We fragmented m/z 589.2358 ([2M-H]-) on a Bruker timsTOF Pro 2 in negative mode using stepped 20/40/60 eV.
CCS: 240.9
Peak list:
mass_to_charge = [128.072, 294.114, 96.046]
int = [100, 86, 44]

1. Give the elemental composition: C15H18FNO4
2. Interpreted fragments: 128.072 C6H10NO2-; 96.046 C5H6NO-
3. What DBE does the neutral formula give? 7
4. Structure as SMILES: COC1CC(C(=O)NCC(C(=O)O)c2ccc(F)cc2)C1
5. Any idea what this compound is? 2-(4-fluorophenyl)-3-[(3-methoxycyclobutyl)formamido]propanoic acid
